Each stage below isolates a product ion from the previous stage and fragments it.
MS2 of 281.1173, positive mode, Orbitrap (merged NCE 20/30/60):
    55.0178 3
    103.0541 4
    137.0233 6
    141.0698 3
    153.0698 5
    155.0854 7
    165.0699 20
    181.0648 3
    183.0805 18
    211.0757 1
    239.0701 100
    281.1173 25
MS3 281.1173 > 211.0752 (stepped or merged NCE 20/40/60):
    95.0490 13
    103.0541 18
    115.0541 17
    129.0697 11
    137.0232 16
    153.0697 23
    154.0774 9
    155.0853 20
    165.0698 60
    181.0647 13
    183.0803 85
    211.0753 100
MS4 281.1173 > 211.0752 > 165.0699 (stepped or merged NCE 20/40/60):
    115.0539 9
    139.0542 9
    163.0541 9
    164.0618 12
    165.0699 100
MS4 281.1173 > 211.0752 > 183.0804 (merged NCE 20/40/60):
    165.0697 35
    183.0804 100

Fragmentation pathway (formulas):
C18H17O3+ -(C4H6O)-> C14H11O2+ -(CH2O2)-> C13H9+
C18H17O3+ -(C4H6O)-> C14H11O2+ -(CO)-> C13H11O+
By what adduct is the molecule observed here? [M+H]+
Determine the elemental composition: C18H16O3
Q: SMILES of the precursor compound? CC(C)Oc1ccc2c(=O)c(-c3ccccc3)coc2c1
Which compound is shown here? ipriflavone
